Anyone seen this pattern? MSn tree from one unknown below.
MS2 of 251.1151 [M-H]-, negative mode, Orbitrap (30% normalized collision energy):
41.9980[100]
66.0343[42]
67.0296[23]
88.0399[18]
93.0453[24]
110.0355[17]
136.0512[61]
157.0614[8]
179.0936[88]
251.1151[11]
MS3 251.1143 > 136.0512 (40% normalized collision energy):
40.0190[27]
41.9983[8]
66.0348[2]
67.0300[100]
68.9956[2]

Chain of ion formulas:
C11H15N4O3- -(C5H9NO2)-> C6H6N3O-
What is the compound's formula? C11H16N4O3
2D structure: COCC(=O)N1CCN(C(=O)c2ccn[nH]2)CC1
